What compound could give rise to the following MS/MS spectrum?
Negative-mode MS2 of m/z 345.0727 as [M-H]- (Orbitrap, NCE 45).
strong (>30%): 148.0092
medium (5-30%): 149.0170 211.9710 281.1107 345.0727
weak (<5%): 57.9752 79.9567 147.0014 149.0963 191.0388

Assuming [M-H]-, what neutral mass results? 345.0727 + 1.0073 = 346.0800 Da.
Mass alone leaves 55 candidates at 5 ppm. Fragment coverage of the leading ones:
C14H16F2N2O4S +0.3 ppm, 93%
C15H20FO4PS -1.2 ppm, 96%
C16H20ClFO3S -1.7 ppm, 96%
C17H18N2O2S2 -2.9 ppm, 96%
C8H20FN6O2PS2 -3.2 ppm, 90%
Coverage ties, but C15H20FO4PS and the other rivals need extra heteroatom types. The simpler C17H18N2O2S2 is right (-2.9 ppm; RDBE 10).
Taking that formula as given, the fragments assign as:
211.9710 C7H4N2O2S2-, loss of C10H13
149.0170 C7H5N2S-, loss of C10H12O2S
148.0092 C7H4N2S-, loss of C10H13O2S
These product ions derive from n1csc2cc(NS(=O)(=O)c3c(C)c(C)cc(C)c3C)ccc12, molecular formula C17H18N2O2S2.
Some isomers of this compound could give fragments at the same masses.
